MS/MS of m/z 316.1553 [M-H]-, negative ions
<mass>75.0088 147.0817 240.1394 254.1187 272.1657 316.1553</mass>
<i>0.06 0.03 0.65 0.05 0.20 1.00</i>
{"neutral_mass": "317.1627", "candidate_formulas": "C18H23NO4 (-0.4 ppm), C11H20F5N5 (-4.1 ppm), C11H20FN7O3 (+4.4 ppm); 16 CHNOPSFCl formulas within 5 ppm", "formula": "C18H23NO4", "fragments": "272.1657 C17H22NO2-; 254.1187 C16H16NO2-; 240.1394 C16H18NO-", "smiles": "COCC1(C(=O)O)CCN(C(=O)c2ccc3c(c2)CCCC3)C1", "instrument": "Orbitrap ID-X", "collision_energy": "NCE 20%"}
